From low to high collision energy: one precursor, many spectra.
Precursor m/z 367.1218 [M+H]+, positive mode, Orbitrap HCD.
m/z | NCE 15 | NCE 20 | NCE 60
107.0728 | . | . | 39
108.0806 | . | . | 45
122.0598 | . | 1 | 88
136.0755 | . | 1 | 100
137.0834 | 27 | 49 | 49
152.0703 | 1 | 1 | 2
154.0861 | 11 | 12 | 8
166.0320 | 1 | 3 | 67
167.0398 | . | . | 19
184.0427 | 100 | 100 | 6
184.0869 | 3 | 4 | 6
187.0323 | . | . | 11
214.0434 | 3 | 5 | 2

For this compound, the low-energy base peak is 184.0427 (C8H10NO2S+) and the high-energy base peak is 136.0755 (C8H10NO+).
Fragmentation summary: 184.0427 C8H10NO2S+, 167.0398 C8H9NOS+, 166.0320 C8H8NOS+, 137.0834 C8H11NO+, 136.0755 C8H10NO+, 122.0598 C7H8NO+, 108.0806 C7H10N+, 107.0728 C7H9N+. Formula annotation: C19H18N4O2S. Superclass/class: Organoheterocyclic compounds > Benzimidazoles > Sulfinylbenzimidazoles. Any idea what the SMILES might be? COc1ccnc(C[S+]([O-])c2nc3ccc(-n4cccc4)cc3[nH]2)c1C.
